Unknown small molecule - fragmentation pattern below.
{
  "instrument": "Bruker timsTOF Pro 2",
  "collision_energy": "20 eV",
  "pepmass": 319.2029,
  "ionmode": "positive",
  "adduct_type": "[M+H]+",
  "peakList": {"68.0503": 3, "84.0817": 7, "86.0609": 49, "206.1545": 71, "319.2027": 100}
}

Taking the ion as [M+H]+, the neutral mass is 319.2029 - 1.0073 = 318.1956 Da.
Considering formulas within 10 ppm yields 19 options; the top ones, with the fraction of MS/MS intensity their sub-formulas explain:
C15H27FN2O4 +0.4 ppm, 100%
C11H26N8OS +1.9 ppm, 100%
C18H26N2O3 +4.0 ppm, 100%
C12H27N6O2P +7.3 ppm, 100%
C13H24F2N6O -7.4 ppm, 100%
Fragment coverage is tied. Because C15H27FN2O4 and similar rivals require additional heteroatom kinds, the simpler C18H26N2O3 is chosen (+4.0 ppm; RDBE 7).
Assign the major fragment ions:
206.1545 C13H20NO+, loss of C5H7NO2
86.0609 C4H8NO+, loss of C14H19NO2
84.0817 C5H10N+, loss of C13H17NO3; tetrahydropyridinium (piperidine type)
Cleaved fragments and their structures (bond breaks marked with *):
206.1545 *N1CCC(Oc2c(C)cccc2C)CC1
86.0609 *C1CC(O)CN1
84.0817 *C1CCN(*)CC1
The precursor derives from 5-[4-(2,6-dimethylphenoxy)piperidine-1-carbonyl]pyrrolidin-3-ol (C18H26N2O3), SMILES Cc1cccc(C)c1OC1CCN(C(=O)C2CC(O)CN2)CC1.
